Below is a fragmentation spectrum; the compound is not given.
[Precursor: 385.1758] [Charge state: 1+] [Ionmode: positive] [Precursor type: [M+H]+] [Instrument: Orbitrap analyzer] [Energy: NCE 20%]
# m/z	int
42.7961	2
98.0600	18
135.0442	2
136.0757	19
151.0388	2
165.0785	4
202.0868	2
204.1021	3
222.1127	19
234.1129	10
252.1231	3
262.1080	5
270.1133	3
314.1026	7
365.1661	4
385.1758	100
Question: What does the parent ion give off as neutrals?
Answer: C4H9N (pyrrolidine) to 314.1026
Question: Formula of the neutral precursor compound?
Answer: C21H24N2O5
Question: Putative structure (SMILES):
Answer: O(CC(=O)Nc1ccc(OC)cc1)c1ccc(C(=O)N2CCCC2)cc1OC
